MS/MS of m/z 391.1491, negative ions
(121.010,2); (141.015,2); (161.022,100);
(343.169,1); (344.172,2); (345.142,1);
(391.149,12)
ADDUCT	[M+HCOO]-
CANDIDATE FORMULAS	C16H21F3N2O3 (+1.4 ppm), C18H28ClFOS (-7.1 ppm), C11H19F5N6O (-9.1 ppm), C12H26O11 (+9.8 ppm); 66 CHNOPSFCl formulas within 10 ppm
FORMULA	C16H21F3N2O3
PRECURSOR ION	C17H22F3N2O5-
FRAGMENTS	161.022 C7H4F3O-
GROUPS	alcohol, urea, benzene ring, pyrrolidine, trifluoromethyl
SMILES	c1cc(OCCNC(=O)N2CCC(C(C)O)C2)ccc1C(F)(F)F
NAME	3-(1-hydroxyethyl)-N-{2-[4-(trifluoromethyl)phenoxy]ethyl}pyrrolidine-1-carboxamide
INSTRUMENT	Bruker timsTOF Pro 2
COLLISION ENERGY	stepped 20/40/60 eV
CCS	190.4
